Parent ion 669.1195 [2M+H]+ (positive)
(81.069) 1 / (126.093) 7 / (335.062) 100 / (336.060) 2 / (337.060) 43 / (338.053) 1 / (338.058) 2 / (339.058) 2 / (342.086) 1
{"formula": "C13H16ClFN2O3S", "precursor_ion": "C26H33Cl2F2N4O6S2+", "rdbe": "6", "smiles": "O=S(=O)(NCC1CCN(C)C(=O)C1)c1cc(F)cc(Cl)c1", "instrument": "Bruker timsTOF Pro 2", "collision_energy": "20/40/60 eV combined", "ccs": "244.8"}
